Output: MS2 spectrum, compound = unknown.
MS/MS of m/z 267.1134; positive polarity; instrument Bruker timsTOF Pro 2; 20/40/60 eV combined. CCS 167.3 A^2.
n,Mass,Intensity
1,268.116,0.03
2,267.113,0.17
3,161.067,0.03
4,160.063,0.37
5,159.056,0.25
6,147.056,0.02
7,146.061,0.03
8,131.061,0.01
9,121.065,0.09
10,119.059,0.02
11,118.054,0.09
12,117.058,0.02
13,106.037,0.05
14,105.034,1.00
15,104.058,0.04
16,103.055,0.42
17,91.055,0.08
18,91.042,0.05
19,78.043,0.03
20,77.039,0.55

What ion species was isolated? [M+H]+. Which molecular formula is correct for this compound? C16H14N2O2. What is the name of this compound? 2-[(3-methylphenoxy)methyl]-5-phenyl-1,3,4-oxadiazole. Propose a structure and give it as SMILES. Cc1cccc(OCc2nnc(-c3ccccc3)o2)c1.
